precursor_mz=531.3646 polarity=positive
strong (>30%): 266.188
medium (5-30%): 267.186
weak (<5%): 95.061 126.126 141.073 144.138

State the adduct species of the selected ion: [2M+H]+. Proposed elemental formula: C14H23N3O2. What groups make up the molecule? amide, alcohol, pyrrolidine, pyrazole. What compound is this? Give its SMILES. N1(C(=O)Cc2cc(C)[nH]n2)CCC(CO)(C(C)C)C1. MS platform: Bruker timsTOF Pro 2. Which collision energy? stepped 20/40/60 eV. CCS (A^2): 234.9.
